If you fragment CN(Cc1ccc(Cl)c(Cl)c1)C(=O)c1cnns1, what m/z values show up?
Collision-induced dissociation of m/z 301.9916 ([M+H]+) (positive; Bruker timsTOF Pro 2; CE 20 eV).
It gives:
strong (>30%): m/z 158.977 [C7H5Cl2+] 301.993 [C11H10Cl2N3OS+]
medium (5-30%): m/z 161.973 [C8HClNO+] 244.975
weak (<5%): m/z 123.004 248.966 248.980
CCS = 167.3
